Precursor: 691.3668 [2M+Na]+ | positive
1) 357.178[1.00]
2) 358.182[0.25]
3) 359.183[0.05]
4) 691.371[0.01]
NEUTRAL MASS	334.1893
FORMULA	C18H26N2O4
INSTRUMENT	Bruker timsTOF Pro 2
COLLISION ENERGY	20 eV
CCS	283.2
